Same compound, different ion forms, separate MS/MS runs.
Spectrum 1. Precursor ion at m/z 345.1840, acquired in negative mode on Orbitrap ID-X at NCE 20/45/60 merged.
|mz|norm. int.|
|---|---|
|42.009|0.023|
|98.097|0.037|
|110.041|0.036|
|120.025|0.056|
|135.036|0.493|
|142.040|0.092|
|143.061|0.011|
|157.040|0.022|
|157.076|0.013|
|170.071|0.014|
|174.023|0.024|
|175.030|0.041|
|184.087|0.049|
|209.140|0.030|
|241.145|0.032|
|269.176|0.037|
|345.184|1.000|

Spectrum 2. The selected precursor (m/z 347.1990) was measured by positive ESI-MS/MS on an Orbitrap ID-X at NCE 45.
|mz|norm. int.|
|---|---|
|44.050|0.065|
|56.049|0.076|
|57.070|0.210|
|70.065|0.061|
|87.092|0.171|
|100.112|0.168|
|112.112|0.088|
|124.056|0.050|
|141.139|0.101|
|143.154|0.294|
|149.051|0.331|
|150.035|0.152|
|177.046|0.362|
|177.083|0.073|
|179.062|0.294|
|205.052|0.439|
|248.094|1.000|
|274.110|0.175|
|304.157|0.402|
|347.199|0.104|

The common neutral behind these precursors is 346.1913 from 345.1840 as [M-H]-, 346.1917 from 347.1990 as [M+H]+.
What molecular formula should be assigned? C17H23FN6O. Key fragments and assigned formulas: from the [M-H]- precursor, 142.040 C8H4N3-, 110.041 C6H5FN-, 98.097 C6H12N-. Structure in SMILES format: CC(C)CN1CCN(C(=O)c2n[nH]nc2Nc2ccccc2F)CC1.
